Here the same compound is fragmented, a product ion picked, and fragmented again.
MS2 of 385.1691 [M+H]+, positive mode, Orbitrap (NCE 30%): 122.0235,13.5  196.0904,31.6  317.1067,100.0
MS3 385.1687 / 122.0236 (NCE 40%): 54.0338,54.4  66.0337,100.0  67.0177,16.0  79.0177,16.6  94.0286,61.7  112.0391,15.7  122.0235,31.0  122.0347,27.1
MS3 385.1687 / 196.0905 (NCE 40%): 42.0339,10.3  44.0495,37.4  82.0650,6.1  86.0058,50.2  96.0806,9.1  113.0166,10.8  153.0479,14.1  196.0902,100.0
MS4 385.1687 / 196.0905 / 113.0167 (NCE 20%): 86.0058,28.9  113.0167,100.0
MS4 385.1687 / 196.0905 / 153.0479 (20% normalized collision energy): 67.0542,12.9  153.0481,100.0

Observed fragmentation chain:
C20H25N4O2S+, minus C14H21N3S gives C6H4NO2+
C20H25N4O2S+, minus C11H11NO2 gives C9H14N3S+, minus C5H9N gives C4H5N2S+
C20H25N4O2S+, minus C11H11NO2 gives C9H14N3S+, minus C2H5N gives C7H9N2S+
- What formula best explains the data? C20H24N4O2S
- SMILES: O=C(c1ccc(OC2CCCC2)nc1)N1CC2CN(c3nccs3)CC2C1
